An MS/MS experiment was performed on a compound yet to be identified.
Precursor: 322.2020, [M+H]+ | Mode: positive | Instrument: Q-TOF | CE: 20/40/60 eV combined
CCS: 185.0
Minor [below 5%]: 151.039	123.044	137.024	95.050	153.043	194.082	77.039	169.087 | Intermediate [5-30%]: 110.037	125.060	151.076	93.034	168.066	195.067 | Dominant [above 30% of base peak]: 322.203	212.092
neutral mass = 321.1940
precursor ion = C18H28NO4+
fragments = 212.092 C10H14NO4+; 168.066 C8H10NO3+; 151.076 C9H11O2+; 125.060 C7H9O2+; 93.034 C6H5O+
diagnostic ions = 77.039 = phenyl
formula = C18H27NO4
rdbe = 6
groups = amide, alcohol, methoxy, benzene ring, long alkyl chain
smiles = COc1ccc(C(=O)NC2CCCCCCC2)cc1OCCO
name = N-cyclooctyl-3-(2-hydroxyethoxy)-4-methoxybenzamide
